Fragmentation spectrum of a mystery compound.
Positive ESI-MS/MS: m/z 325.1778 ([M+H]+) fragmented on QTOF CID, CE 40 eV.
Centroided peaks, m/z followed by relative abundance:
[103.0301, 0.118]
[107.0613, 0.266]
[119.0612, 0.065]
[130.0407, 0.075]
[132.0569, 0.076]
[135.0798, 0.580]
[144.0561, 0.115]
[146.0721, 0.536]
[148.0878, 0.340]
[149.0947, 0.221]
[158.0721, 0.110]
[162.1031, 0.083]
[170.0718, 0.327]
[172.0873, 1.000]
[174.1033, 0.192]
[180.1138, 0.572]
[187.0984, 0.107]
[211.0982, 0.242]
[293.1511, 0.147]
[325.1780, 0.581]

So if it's [M+H]+, the molecule itself is 325.1778 - 1.0073 = 324.1705 Da.
With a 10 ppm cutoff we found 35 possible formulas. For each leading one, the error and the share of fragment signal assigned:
C14H21FN6O2 -1.5 ppm, 89%
C17H20N6O +2.0 ppm, 100%
C15H25N4O2P -3.1 ppm, 86%
C14H24N6OS -8.4 ppm, 86%
The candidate C17H20N6O wins on explained fragment intensity; error +2.0 ppm, RDBE 11.
Key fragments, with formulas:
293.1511 C16H17N6+, loss of methanol (CH4O)
180.1138 C9H14N3O+, loss of C8H7N3
174.1033 C10H12N3+, loss of C7H9N3O
172.0873 C10H10N3+, loss of C7H11N3O
170.0718 C10H8N3+, loss of C7H13N3O
148.0878 C8H10N3+, loss of C9H11N3O
146.0721 C8H8N3+, loss of C9H13N3O
107.0613 C6H7N2+, loss of C11H14N4O
103.0301 C6H3N2+, loss of C11H18N4O
The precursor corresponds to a C17H20N6O species with structure COCc1nc(C)cc(N2CCN(c3cccc(C#N)n3)CC2)n1.
